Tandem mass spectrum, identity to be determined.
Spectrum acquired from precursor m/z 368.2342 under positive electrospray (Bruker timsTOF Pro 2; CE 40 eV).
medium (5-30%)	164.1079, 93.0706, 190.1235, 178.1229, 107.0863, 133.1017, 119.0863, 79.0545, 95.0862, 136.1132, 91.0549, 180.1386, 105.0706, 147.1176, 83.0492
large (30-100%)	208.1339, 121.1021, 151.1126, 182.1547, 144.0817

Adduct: [M+H]+
Neutral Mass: 367.2260
Precursor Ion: C22H30N3O2+
Formula: C22H29N3O2
Groups: urea; benzene ring; indole; pyrrolidine
Smiles: O=C(NCCc1cccc2[nH]ccc12)N1CC2(CCOCC2)C2CCCC21
